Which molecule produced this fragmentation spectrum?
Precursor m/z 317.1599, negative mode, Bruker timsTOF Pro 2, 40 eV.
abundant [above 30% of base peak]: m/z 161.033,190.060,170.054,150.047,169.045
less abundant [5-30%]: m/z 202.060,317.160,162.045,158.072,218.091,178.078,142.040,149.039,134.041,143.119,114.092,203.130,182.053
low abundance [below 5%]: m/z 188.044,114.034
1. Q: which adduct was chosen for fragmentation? [M-H]-
2. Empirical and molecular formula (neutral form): C14H21F3N4O
3. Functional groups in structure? amide; tertiary amine; pyrazole; trifluoromethyl
4. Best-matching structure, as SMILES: C1c2c(C(F)(F)F)n[nH]c2CCN1CCC(=O)NC(C)(C)C
